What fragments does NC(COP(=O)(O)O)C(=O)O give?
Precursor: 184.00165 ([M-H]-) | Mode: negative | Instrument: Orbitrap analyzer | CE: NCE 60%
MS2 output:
78.95856;100 | 96.96917;12
